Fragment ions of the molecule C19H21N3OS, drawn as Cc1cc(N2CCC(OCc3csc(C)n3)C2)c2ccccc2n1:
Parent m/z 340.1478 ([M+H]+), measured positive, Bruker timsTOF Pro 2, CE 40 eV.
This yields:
strong (>30%): 112.0219 [C5H6NS+] 171.0924 [C11H11N2+] 211.1234 [C14H15N2+] 340.1487 [C19H22N3OS+]
medium (5-30%): 70.9954 183.0924 [C12H11N2+] 227.1185 [C14H15N2O+] 229.1340 [C14H17N2O+]
CCS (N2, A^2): 180.8
